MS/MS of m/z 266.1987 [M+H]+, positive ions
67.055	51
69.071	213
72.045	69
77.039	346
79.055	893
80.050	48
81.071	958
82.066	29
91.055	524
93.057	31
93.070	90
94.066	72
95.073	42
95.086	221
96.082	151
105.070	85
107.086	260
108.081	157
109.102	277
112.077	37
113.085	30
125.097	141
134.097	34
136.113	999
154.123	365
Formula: C13H23N5O
Main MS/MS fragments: 136.113 C9H14N+, 81.071 C6H9+, 79.055 C6H7+
What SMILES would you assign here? CC(C)n1nnnc1CN1CCC(O)C12CCCC2
Name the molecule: 1-{[1-(propan-2-yl)-1H-1,2,3,4-tetrazol-5-yl]methyl}-1-azaspiro[4.4]nonan-4-ol
Which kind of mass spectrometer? Bruker timsTOF Pro 2
Which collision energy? 60 eV
